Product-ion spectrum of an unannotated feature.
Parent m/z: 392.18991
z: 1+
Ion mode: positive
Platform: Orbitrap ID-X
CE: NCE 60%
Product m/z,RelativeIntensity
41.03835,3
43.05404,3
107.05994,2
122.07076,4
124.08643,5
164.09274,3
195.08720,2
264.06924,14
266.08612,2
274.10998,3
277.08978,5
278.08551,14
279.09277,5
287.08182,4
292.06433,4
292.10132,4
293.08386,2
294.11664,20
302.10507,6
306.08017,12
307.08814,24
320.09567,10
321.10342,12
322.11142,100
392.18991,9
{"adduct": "[M+H]+", "formula": "C19H23F2N5O2", "smiles": "CC(C)CCN1c2nc(Nc3cc(F)c(O)c(F)c3)ncc2N(C)C(=O)C1C", "name": "BI-D1870"}
